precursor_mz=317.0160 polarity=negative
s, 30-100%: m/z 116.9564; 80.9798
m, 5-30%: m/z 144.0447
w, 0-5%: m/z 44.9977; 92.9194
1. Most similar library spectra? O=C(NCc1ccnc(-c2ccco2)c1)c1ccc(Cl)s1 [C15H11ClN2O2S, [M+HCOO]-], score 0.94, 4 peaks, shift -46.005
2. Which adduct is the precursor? [M-H]-
3. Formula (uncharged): C15H11ClN2O2S
4. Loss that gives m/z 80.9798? C11H9ClN2O2
5. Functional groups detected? amide, pyridine, furan, thiophene, aryl chloride
6. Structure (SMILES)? O=C(NCc1cncc(-c2ccoc2)c1)c1ccc(Cl)s1
7. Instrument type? Orbitrap ID-X
8. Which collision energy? NCE 60%
